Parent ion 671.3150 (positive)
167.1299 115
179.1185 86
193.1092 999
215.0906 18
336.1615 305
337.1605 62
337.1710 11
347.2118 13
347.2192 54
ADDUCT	[2M+H]+
FORMULA	C14H21N7OS
NAME	3-(5-propyl-1,3,4-thiadiazol-2-yl)-1-({5H,6H,7H,8H,9H-[1,2,4]triazolo[4,3-a]azepin-3-yl}methyl)urea
SMILES	CCCc1nnc(NC(=O)NCc2nnc3n2CCCCC3)s1
INSTRUMENT	Bruker timsTOF Pro 2
COLLISION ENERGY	40 eV
CCS	262.4
